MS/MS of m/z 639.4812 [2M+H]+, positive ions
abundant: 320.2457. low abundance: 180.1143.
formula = C17H29N5O
fragments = 320.2457 C17H30N5O+
smiles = Cc1nn(C(C)C)c(C)c1NC(=O)N1C2CCC1CN(C)CC2
name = (1R)-N-[3,5-dimethyl-1-(propan-2-yl)-1H-pyrazol-4-yl]-3-methyl-3,9-diazabicyclo[4.2.1]nonane-9-carboxamide
instrument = Bruker timsTOF Pro 2
collision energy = 20 eV
ccs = 260.9
